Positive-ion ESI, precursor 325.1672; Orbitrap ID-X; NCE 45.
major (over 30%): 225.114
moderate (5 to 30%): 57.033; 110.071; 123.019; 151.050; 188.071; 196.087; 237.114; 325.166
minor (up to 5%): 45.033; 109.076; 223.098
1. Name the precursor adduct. [M+H]+
2. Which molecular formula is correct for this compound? C17H25ClN2O2
3. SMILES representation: CC(C)CNC(=O)N1CCC(C(O)c2ccc(Cl)cc2)CC1
